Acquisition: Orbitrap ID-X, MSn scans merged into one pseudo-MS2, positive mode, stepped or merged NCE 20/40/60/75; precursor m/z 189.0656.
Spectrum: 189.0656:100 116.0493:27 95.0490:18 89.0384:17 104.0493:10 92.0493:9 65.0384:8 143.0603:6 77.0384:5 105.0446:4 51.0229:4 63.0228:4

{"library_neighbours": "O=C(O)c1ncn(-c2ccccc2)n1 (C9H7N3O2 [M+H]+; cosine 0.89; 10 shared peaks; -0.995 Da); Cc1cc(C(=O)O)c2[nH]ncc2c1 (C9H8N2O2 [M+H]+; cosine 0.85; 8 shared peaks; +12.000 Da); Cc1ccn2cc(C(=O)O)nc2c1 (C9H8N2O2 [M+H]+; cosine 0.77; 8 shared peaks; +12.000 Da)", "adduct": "[M+H]+", "candidate_formulas": "C10H8N2O2 (-1.4 ppm), C7H12ClF3 (+1.9 ppm), C5H9ClN6 (+3.2 ppm)", "formula": "C10H8N2O2", "fragments": "143.0603 C9H7N2+; 77.0384 C6H5+", "diagnostic_ions": "77.0384 = phenyl", "smiles": "O=C(O)c1cn(-c2ccccc2)cn1"}
